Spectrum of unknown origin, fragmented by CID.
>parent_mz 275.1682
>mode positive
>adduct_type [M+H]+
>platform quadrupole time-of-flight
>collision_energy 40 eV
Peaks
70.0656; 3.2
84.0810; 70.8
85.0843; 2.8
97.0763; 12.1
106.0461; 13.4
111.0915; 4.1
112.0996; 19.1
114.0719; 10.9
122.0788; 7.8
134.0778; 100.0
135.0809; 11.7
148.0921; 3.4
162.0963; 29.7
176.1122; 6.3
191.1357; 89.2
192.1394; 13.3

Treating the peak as [M+H]+ leaves a neutral of 275.1682 - 1.0073 = 274.1609 Da.
6 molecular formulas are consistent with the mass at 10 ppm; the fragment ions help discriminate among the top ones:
C14H24ClFN2 -1.0 ppm, 37%
C12H20F2N4O +1.5 ppm, 99%
C15H19FN4 +5.6 ppm, 34%
C12H23FN4S -6.6 ppm, 34%
Only C12H20F2N4O explains m/z 134.0778, assigning it to C6H10F2N+; C14H24ClFN2 does not.
In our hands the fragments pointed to C12H20F2N4O: +1.5 ppm, RDBE 4.
Working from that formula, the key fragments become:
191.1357 C9H17F2N2+, loss of C3H4N2O
162.0963 C7H12F2N2+, loss of C5H9N2O
134.0778 C6H10F2N+, loss of C6H11N3O
112.0996 C6H12N2+, loss of C6H9F2N2O
84.0810 C5H10N+, loss of C7H11F2N3O
Which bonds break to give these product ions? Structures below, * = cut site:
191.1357 *C(C)N1CCN(CC(C)(F)F)CC1
162.0963 *N1CCN(CC(C)(F)F)CC1
112.0996 *C(C)N1CCN(*)CC1
Compound: C1CN(C(C)c2nc(C)no2)CCN1CC(C)(F)F; Formula: C12H20F2N4O
